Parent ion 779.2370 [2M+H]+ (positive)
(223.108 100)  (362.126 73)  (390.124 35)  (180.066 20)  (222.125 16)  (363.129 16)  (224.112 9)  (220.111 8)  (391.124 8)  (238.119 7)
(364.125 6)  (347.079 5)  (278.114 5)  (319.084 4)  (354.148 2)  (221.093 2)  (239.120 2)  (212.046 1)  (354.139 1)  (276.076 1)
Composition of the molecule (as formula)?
C19H20ClN3O4
Composition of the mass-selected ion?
C38H41Cl2N6O8+
Enter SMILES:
O=C1NCCN(C(=O)c2coc(C3CCOCC3)n2)C1c1ccccc1Cl
Instrument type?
Bruker timsTOF Pro 2
CE:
60 eV
Collision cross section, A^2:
252.7
